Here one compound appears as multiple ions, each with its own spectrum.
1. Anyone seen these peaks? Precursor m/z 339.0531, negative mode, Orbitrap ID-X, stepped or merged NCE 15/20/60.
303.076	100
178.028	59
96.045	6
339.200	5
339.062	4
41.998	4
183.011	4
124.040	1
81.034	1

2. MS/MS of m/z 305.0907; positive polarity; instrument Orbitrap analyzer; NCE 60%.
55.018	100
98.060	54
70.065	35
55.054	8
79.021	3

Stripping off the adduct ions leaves 304.0837 from 339.0531 as [M+Cl]-, 304.0834 from 305.0907 as [M+H]+.
Top-ranked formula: C13H12F4N2O2. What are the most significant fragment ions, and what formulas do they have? from the [M+Cl]- precursor, 303.076 C13H11F4N2O2-, 178.028 C7H4F4N-, 96.045 C5H6NO-, 41.998 CNO-. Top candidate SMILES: O=C1CCCC(C(=O)Nc2ccc(F)c(C(F)(F)F)c2)N1.
